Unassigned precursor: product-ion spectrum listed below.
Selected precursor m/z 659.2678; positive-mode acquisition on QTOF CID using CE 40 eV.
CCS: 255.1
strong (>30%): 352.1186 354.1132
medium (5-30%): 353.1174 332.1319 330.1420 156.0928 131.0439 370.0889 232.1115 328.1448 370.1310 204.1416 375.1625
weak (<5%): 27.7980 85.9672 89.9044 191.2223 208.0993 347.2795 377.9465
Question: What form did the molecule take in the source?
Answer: [2M+H]+
Question: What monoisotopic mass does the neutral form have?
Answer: 329.1295
Question: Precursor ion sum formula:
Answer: C36H41Cl2N6O2+
Question: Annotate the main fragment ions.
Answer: 156.0928 C12H12+
Question: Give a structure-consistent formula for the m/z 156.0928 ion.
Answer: C12H12+
Question: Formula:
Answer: C18H20ClN3O
Question: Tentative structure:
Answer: Cn1cc(CC(=O)N2CC3(CCCC3)c3cccc(Cl)c32)cn1
